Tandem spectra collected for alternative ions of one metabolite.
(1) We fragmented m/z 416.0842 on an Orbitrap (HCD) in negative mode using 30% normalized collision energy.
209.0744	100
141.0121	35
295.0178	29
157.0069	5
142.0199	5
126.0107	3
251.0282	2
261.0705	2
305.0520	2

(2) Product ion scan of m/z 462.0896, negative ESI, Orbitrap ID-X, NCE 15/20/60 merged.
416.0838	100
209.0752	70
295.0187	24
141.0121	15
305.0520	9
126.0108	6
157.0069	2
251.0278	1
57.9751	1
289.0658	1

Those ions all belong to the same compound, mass 417.0915 from 416.0842 as [M-H]-; 417.0914 from 462.0896 as [M+HCOO]-.
1. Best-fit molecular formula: C20H20ClN3O3S
2. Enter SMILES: CNC(=S)N(Cc1ccc(OC)cc1)C1CC(=O)N(c2ccc(Cl)cc2)C1=O
